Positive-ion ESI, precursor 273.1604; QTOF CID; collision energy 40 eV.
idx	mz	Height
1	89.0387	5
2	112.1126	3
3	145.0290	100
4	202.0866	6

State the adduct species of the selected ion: [M+H]+. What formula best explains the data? C16H20N2O2. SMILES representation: CC(CNC(=O)c1cc2ccccc2o1)N1CCCC1.
